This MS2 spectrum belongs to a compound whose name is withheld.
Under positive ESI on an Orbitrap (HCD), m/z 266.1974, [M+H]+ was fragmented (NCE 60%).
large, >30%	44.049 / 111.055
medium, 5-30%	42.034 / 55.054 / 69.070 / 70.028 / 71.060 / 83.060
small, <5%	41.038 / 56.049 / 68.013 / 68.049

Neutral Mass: 265.1903
Fragments: 70.028 C3H4NO+, 69.070 C5H9+, 44.049 C2H6N+
Formula: C13H23N5O
Groups: amide, primary amine
Name: 1-(2-aminoethyl)-N-(2-cyclohexylethyl)-1H-1,2,3-triazole-4-carboxamide
Smiles: NCCn1cc(C(=O)NCCC2CCCCC2)nn1
